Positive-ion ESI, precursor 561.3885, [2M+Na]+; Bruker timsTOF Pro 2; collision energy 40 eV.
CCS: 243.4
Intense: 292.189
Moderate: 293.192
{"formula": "C15H27NO3", "rdbe": "3"}
